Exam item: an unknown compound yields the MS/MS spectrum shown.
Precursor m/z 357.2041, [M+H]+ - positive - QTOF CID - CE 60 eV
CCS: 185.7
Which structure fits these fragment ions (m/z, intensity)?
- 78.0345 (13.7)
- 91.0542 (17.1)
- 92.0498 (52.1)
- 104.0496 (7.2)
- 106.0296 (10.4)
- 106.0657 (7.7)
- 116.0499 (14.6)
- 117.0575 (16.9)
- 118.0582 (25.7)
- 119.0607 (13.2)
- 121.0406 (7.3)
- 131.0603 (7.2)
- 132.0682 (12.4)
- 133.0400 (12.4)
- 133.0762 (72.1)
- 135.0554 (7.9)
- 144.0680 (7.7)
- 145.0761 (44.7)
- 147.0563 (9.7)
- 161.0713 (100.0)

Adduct [M+H]+ -> M = 357.2041 - 1.0073 = 356.1968 Da
Against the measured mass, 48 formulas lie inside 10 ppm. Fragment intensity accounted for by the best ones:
C15H25FN6O3 -1.1 ppm, 94%
C18H24N6O2 +2.1 ppm, 94%
C16H29N4O3P -2.5 ppm, 94%
C13H25ClN10 +4.5 ppm, 94%
C15H28N6O2S -7.4 ppm, 94%
No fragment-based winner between C18H24N6O2 and C13H25ClN10; C18H24N6O2 is assigned (+2.1 ppm, RDBE 10).
Reading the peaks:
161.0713 C9H9N2O+, loss of C9H16N4O
145.0761 C9H9N2+, loss of C9H16N4O2
133.0762 C8H9N2+, loss of C10H16N4O2
117.0575 C8H7N+, loss of C10H18N5O2
116.0499 C8H6N+, loss of C10H19N5O2
Putative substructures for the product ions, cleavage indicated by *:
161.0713 *c1cccnc1N1CCOCC1
Solution: 4-{3-[4-(5-methyl-1H-pyrazol-3-yl)piperazine-1-carbonyl]pyridin-2-yl}morpholine (C18H24N6O2), SMILES Cc1cc(N2CCN(C(=O)c3cccnc3N3CCOCC3)CC2)n[nH]1.
